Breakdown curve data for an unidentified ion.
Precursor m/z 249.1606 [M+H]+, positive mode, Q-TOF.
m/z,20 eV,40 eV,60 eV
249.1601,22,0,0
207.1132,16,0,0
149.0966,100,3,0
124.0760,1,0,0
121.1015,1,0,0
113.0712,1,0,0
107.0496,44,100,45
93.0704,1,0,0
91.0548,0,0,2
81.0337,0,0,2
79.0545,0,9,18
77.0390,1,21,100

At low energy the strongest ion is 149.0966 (C10H13O+), but at high energy 77.0390 (C6H5+) outgrows it.
{"formula": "C14H20N2O2", "smiles": "C=CCNC(=O)NCc1cccc(OC(C)C)c1"}
